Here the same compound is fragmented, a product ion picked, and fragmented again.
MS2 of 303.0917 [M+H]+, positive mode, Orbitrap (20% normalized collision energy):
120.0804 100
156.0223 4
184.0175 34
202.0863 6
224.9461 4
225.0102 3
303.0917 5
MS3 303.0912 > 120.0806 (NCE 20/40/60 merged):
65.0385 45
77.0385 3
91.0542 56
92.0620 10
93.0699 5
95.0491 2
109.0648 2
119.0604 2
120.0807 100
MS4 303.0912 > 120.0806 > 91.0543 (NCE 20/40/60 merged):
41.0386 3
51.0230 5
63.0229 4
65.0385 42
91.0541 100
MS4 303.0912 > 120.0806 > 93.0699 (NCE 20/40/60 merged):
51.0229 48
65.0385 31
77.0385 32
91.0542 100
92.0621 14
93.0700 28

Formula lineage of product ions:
C14H15N4O2S+ -(C6H5N3O2S)-> C8H10N+ -(CH3N)-> C7H7+
C14H15N4O2S+ -(C6H5N3O2S)-> C8H10N+ -(CHN)-> C7H9+
{"formula": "C14H14N4O2S", "smiles": "Cc1ccc(N2CC(C(=O)Nc3nncs3)CC2=O)cc1", "name": "1-(4-methylphenyl)-5-oxo-N-(1,3,4-thiadiazol-2-yl)pyrrolidine-3-carboxamide"}
